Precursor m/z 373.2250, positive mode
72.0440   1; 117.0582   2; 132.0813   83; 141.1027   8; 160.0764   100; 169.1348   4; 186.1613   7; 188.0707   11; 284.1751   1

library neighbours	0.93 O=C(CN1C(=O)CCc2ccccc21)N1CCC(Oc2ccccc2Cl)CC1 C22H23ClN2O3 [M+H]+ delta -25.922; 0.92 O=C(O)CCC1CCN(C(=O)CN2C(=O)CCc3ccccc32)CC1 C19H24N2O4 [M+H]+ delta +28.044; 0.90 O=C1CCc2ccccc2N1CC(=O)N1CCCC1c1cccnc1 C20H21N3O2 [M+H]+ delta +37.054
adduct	[M+H]+
formula	C20H28N4O3
fragments	188.0707 C11H10NO2+, 186.1613 C9H20N3O+, 169.1348 C9H17N2O+, 160.0764 C10H10NO+, 141.1027 C7H13N2O+, 132.0813 C9H10N+
smiles	CN(C)C(=O)N1CCN(C(=O)CN2C(=O)CCc3ccccc32)C(C)(C)C1
instrument	Bruker timsTOF Pro 2
collision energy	40 eV
ccs	184.6
